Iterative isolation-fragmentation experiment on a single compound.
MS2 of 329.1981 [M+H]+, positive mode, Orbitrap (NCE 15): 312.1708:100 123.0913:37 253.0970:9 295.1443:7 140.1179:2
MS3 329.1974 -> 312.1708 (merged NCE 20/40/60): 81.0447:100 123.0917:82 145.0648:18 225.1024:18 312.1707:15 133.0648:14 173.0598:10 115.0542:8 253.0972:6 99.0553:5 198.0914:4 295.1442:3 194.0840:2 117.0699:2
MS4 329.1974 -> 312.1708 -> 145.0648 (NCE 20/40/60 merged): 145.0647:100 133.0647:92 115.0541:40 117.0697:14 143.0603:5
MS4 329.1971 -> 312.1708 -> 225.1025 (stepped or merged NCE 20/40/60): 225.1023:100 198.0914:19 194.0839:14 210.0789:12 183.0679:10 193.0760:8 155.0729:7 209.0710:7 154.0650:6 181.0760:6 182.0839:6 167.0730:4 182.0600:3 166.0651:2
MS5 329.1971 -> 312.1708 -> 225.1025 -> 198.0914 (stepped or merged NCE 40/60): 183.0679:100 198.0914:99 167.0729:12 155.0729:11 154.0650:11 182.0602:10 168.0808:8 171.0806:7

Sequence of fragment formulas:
C18H25N4O2+ -(H3N)-> C18H22N3O2+ -(C8H13N3O)-> C10H9O+
Question: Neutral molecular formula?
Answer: C18H24N4O2
Question: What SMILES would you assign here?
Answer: COc1cccc2c1CCC2(N)C(=O)NCc1ccn(C(C)C)n1
